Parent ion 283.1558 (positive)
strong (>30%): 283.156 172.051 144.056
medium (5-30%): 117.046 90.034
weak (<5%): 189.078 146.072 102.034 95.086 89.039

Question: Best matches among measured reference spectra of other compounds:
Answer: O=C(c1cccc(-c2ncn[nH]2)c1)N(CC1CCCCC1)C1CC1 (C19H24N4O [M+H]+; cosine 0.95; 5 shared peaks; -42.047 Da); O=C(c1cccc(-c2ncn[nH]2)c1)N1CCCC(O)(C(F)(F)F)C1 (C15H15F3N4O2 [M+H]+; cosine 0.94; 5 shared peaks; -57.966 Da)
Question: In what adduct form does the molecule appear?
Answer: [M+H]+
Question: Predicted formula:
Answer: C16H18N4O
Question: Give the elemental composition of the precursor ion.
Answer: C16H19N4O+
Question: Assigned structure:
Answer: O=C(c1cccc(-c2ncn[nH]2)c1)N1CCCC1C1CC1
Question: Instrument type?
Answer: Bruker timsTOF Pro 2
Question: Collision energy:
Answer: 20/40/60 eV combined
